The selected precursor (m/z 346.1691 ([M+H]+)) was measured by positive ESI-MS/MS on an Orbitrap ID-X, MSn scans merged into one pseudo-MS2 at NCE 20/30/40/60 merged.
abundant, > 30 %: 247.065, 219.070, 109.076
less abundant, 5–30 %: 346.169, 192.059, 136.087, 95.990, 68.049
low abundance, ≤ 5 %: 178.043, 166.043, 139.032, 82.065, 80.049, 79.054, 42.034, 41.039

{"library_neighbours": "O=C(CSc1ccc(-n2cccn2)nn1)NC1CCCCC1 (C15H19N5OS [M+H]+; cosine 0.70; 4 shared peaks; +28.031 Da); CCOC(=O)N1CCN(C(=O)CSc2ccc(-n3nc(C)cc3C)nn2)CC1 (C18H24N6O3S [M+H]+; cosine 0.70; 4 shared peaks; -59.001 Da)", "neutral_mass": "345.1623", "formula": "C17H23N5OS", "precursor_ion": "C17H24N5OS+", "fragments": "247.065 C11H11N4OS+; 219.070 C10H11N4S+; 95.990 C4H2NS+", "smiles": "Cc1cc(C)n(-c2cc(SCC(=O)NC3CCCCC3)ncn2)n1"}
